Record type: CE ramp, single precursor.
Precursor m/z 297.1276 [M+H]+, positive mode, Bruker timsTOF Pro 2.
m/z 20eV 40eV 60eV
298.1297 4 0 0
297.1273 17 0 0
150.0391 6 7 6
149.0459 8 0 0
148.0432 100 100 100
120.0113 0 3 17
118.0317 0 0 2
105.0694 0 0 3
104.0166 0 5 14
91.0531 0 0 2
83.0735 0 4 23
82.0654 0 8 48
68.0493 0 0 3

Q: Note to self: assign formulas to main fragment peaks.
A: 148.0432 C5H10NO2S+, 120.0113 C3H6NO2S+, 104.0166 C3H6NOS+, 83.0735 C5H9N+, 82.0654 C5H8N+
Q: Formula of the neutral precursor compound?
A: C14H20N2O3S
Q: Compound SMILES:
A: Cc1cccc(C)c1NC(=O)CN1CCS(=O)(=O)CC1
